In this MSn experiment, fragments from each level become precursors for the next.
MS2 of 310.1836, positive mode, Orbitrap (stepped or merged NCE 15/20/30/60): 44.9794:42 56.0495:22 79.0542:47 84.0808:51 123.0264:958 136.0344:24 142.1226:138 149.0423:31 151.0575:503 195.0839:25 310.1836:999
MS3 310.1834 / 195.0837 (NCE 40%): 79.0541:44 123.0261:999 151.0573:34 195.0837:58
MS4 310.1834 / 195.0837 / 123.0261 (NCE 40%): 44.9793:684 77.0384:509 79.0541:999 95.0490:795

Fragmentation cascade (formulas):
C17H28NO2S+, minus C6H13NO gives C11H15OS+, minus C4H8O gives C7H7S+
Precursor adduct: [M+H]+. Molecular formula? C17H27NO2S. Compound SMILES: Cc1ccc(SCCOCCN2CC(C)OC(C)C2)cc1.
